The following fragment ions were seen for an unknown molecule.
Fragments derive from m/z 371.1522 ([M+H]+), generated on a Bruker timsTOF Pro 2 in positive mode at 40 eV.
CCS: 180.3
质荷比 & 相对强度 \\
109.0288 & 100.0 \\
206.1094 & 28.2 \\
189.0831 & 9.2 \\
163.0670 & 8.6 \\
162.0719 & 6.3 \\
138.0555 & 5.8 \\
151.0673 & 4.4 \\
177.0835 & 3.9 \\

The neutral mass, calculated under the [M+H]+ assumption, is 371.1522 - 1.0073 = 370.1449 Da.
Formula: C19H19FN4O3, +2.2 ppm, RDBE 12 (one of 87 candidates at 10 ppm).
Product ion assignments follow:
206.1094 C11H13FN3+, loss of C8H7NO3
189.0831 C11H10FN2+, loss of C8H10N2O3
163.0670 C9H8FN2+, loss of C10H12N2O3
162.0719 C10H9FN+, loss of C9H11N3O3
109.0288 C6H5O2+, loss of C13H15FN4O
Structure: Cc1occc1C(=O)NCC(=O)N1CCN(c2cccc(F)c2C#N)CC1 (C19H19FN4O3).
